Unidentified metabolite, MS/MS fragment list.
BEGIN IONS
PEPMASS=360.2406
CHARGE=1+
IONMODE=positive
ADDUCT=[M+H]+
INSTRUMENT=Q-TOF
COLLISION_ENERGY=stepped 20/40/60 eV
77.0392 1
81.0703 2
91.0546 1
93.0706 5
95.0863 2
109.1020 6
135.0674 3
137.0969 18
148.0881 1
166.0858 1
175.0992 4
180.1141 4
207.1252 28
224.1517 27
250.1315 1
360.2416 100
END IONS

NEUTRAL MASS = 359.2321
PRECURSOR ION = C19H30N5O2+
FORMULA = C19H29N5O2
RDBE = 8
SMILES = COC1CC(CNC(=O)C=C2CCC(C)CC2)N(c2cc(N)ncn2)C1
